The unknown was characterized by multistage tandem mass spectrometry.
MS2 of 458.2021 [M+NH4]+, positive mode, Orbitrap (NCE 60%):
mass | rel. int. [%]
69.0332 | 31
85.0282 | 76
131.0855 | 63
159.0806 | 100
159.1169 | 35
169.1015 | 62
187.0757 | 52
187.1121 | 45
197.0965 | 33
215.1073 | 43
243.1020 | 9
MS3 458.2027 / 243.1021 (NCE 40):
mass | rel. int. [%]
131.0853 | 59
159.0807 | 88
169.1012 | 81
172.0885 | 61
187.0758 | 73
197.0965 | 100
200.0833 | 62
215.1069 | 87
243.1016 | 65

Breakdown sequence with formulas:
C21H32NO10+, minus C6H17NO7 gives C15H15O3+
Formula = C21H28O10
Np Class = Terpenoids > Sesquiterpenoids > Guaiane sesquiterpenoids
Name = Cichorioside B
Smiles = CC1=C2C(=O)C=C(COC3OC(CO)C(O)C(O)C3O)C2C2OC(=O)C(C)C2C(O)C1
